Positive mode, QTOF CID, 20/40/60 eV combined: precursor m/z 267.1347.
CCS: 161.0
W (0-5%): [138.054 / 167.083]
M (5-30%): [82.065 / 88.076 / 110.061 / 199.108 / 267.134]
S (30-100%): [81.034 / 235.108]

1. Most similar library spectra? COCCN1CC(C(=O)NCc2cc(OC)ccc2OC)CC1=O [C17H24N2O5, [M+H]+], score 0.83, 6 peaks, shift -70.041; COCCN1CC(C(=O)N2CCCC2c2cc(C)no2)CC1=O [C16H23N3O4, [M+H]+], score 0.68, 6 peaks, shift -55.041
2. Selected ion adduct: [M+H]+
3. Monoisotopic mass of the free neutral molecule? 266.1267
4. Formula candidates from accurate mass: C13H18N2O4 (+2.9 ppm), C12H23ClO4 (-4.0 ppm), C11H15FN6O (-6.4 ppm); 17 CHNOPSFCl formulas within 10 ppm
5. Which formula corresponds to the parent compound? C13H18N2O4
6. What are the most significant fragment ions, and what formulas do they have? 235.108 C12H15N2O3+, 110.061 C6H8NO+, 88.076 C4H10NO+, 82.065 C5H8N+, 81.034 C5H5O+
7. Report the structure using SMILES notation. COCCN1CC(C(=O)NCc2ccco2)CC1=O
